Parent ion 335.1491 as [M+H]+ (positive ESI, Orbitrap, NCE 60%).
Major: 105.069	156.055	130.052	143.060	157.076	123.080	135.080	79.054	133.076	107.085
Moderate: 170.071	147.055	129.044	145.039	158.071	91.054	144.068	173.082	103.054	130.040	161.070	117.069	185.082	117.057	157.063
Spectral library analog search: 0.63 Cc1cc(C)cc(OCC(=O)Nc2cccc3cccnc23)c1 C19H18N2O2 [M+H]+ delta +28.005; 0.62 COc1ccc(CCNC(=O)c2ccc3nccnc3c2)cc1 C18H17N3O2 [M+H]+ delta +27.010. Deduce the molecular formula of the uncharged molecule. C19H18N4O2. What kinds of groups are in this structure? amide, benzene ring. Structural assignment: Cc1cc(C)cc(OCC(=O)NN=Cc2cnc3ccccc3n2)c1. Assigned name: 2-(3,5-dimethylphenoxy)-N'-(2-quinoxalinylmethylene)acetohydrazide.
